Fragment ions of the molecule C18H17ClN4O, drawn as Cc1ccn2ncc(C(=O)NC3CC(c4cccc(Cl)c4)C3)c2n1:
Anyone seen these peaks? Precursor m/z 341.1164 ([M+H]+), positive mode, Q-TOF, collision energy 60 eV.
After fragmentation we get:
intense (above 30% of base peak): 160.051 [C8H6N3O+] | moderate (5-30%): 78.034 [C5H4N+] / 105.045 / 132.057 [C7H6N3+] | faint (below 5%): 93.045 / 129.070 [C10H9+]
CCS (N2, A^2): 189.0
